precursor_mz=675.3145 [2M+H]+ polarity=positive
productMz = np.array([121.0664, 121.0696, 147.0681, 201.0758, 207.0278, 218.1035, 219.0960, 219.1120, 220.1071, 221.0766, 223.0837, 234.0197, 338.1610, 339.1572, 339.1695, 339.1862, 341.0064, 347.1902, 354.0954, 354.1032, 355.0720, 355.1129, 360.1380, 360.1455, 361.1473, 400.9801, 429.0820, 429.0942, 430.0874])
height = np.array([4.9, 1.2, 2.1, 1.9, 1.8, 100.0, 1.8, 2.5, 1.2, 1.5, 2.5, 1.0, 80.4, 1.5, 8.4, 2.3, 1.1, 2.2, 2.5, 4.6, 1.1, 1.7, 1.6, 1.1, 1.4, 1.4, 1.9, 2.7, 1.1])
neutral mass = 337.1539
formula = C18H19N5O2
rdbe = 12
groups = phenol; urea; benzene ring; pyridine; pyrazole
smiles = c1(Cn2cc(NC(=O)NC(C)c3cccc(O)c3)cn2)ccccn1
instrument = Bruker timsTOF Pro 2
collision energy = 40 eV
ccs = 242.1
